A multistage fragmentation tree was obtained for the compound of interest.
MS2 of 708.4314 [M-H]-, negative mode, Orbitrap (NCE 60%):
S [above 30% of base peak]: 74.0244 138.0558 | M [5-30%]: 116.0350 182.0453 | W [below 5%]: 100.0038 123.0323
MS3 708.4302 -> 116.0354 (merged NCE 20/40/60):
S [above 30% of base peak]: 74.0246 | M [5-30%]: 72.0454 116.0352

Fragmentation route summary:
C38H62NO11- -(C34H56O8)-> C4H6NO3-
Formula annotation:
C38H63NO11
Structure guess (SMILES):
CC(O)(CC(=O)NCC(=O)O)CC(=O)OC1C(O)CC2(C)C3=C(CCC2C1(C)C)C1(C)CCC(C(CO)CCC(O)C(C)(C)O)C1(C)C(O)C3
Identify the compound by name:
Fasciculic acid C
In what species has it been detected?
Hypholoma fasciculare
